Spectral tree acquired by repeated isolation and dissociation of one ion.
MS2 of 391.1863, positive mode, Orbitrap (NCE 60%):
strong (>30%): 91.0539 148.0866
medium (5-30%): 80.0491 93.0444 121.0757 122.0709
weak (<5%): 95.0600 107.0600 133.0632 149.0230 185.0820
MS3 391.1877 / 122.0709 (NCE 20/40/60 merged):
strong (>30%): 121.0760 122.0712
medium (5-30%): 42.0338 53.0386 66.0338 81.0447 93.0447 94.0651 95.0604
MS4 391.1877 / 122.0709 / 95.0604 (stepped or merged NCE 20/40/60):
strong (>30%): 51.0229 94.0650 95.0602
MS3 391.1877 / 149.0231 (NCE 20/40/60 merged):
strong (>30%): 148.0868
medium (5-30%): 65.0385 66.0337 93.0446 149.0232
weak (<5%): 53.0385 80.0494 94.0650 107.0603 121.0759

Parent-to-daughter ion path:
C21H23N6O2+, minus C15H15N3O2 gives C6H8N3+, minus CHN gives C5H7N2+
C21H23N6O2+, minus C15H20N3 gives C6H3N3O2+
- Ion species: [M+H]+
- Which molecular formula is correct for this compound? C21H22N6O2
- Proposed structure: Cc1ccc(N2CC(N(C)C(=O)c3ccc(=O)n(Cc4ccccc4)n3)C2)nn1
- Which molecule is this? 1-benzyl-N-methyl-N-[1-(6-methylpyridazin-3-yl)azetidin-3-yl]-6-oxo-1,6-dihydropyridazine-3-carboxamide
